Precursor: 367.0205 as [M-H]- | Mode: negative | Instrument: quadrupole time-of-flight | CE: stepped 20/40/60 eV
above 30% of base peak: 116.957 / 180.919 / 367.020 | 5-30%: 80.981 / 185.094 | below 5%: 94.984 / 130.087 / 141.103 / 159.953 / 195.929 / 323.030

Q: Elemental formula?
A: C12H17ClN2O5S2
Q: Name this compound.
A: (2S)-2-[2-(5-chlorothiophene-2-sulfonamido)acetamido]hexanoic acid
Q: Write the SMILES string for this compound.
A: CCCCC(NC(=O)CNS(=O)(=O)c1ccc(Cl)s1)C(=O)O
